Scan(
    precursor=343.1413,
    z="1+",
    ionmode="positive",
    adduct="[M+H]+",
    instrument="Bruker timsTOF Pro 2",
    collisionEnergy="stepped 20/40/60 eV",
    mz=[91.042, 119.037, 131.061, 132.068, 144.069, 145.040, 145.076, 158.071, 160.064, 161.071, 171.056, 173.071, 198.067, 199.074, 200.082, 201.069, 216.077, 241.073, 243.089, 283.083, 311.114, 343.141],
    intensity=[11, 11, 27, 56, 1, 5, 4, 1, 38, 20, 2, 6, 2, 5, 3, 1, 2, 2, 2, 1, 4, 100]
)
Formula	C17H18N4O4
Smiles	COC1(c2nnc(COc3cc4cnccc4nc3C)o2)CCOC1
Name	3-{[5-(3-methoxyoxolan-3-yl)-1,3,4-oxadiazol-2-yl]methoxy}-2-methyl-1,6-naphthyridine
